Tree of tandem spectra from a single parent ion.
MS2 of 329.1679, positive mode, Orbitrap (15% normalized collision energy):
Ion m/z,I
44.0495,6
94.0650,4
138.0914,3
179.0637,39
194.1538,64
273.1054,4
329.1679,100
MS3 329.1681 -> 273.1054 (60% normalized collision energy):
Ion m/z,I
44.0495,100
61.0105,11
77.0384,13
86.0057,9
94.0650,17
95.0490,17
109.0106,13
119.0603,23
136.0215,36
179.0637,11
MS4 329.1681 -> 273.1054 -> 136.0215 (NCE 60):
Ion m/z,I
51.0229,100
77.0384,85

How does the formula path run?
C19H25N2OS+ -(C4H8)-> C15H17N2OS+ -(C8H11NO)-> C7H6NS+
Adduct: [M+H]+
Formula: C19H24N2OS
Smiles: CC(C)(C)c1ccc(OCCNC(=S)Nc2ccccc2)cc1
